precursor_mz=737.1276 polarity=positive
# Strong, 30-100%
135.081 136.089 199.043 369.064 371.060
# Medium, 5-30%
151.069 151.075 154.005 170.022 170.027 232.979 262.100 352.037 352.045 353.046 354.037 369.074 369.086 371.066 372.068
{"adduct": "[2M+H]+", "formula": "C16H17ClN2O4S", "fragments": "199.043 C9H11O3S+, 170.027 C7H8NO2S+, 154.005 C7H5ClNO+, 135.081 C9H11O+", "name": "2-chloro-4-(4-methoxy-2,5-dimethylbenzenesulfonamido)benzamide", "smiles": "COc1cc(C)c(S(=O)(=O)Nc2ccc(C(N)=O)c(Cl)c2)cc1C", "instrument": "Bruker timsTOF Pro 2", "collision_energy": "60 eV", "ccs": "263.5"}
